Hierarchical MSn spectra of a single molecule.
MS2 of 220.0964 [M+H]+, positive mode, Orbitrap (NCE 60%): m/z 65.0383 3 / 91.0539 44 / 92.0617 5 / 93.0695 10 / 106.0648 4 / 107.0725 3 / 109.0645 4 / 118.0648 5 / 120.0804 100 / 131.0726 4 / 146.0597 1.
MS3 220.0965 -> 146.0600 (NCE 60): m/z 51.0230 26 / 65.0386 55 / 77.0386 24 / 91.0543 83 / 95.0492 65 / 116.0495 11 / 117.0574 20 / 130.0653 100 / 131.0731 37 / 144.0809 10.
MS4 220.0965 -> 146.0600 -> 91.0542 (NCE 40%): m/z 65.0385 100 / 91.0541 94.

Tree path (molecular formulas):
C12H14NO3+ -(C3H6O2)-> C9H8NO+ -(C2HNO)-> C7H7+
formula: C12H13NO3
smiles: C1C(C(=O)O)CC(=O)N1c1ccccc1C
